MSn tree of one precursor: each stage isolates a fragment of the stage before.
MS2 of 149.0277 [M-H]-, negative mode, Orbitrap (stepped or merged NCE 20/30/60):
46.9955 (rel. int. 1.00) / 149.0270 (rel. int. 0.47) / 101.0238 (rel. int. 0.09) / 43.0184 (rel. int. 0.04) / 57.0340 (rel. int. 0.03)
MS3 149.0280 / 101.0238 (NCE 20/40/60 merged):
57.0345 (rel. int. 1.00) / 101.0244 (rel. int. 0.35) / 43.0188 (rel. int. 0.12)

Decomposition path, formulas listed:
C5H9O3S-, minus CH4S gives C4H5O3-
Formula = C5H10O3S
Class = Lipids and lipid-like molecules / Fatty Acyls
Np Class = Fatty acids / Fatty Acids and Conjugates
Smiles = S(C)CCC(O)C(=O)O
Name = 2-Hydroxy-4-(methylthio)butyric acid
